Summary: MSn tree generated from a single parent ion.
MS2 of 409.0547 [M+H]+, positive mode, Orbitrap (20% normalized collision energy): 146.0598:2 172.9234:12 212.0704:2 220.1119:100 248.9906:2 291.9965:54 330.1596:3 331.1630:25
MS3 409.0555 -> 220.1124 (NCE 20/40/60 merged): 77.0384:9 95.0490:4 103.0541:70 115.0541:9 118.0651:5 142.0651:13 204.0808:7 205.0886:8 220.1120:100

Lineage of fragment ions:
C21H18BrN2O2+ -(C5H4BrNO2)-> C16H14N+
1. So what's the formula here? C21H17BrN2O2
2. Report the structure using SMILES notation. O=C(NCC(c1ccccc1)c1c[nH]c2ccccc12)c1ccc(Br)o1
